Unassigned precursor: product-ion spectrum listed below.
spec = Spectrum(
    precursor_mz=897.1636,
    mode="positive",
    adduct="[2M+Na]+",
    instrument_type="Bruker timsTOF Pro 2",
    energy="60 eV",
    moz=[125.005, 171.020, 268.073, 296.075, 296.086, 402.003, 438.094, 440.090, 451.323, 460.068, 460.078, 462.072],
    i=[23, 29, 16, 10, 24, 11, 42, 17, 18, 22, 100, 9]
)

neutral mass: 437.0864
formula: C21H21ClFNO4S
smiles: O=S(=O)(c1ccccc1)C1(C(=O)NC2CC2c2ccc(Cl)c(F)c2)CCOCC1
name: 4-(benzenesulfonyl)-N-[(1R,2S)-2-(4-chloro-3-fluorophenyl)cyclopropyl]oxane-4-carboxamide
